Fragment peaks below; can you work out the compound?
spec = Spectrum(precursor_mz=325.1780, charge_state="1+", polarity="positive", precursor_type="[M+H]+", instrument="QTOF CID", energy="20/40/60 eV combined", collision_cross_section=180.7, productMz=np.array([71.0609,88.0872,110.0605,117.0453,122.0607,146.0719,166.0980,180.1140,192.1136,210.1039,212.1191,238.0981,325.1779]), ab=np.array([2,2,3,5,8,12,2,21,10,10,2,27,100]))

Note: [M+H]+ assumed; M = 325.1780 - 1.0073 = 324.1707 Da.
Even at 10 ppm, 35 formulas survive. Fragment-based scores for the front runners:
C14H21FN6O2 -0.9 ppm, 100%
C17H20N6O +2.7 ppm, 100%
C12H20F4N6 +6.7 ppm, 84%
Rather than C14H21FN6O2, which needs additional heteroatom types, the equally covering C17H20N6O is selected (+2.7 ppm, RDBE 11).
Diagnostic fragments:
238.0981 C14H12N3O+, loss of C3H9N3
192.1136 C10H14N3O+, loss of C7H7N3
180.1140 C9H14N3O+, loss of C8H7N3
146.0719 C8H8N3+, loss of C9H13N3O
117.0453 C7H5N2+, loss of C10H16N4O
Annotation: Cc1nc(N2CCC(c3cc(O)nc(N(C)C)n3)C2)ccc1C#N, C17H20N6O
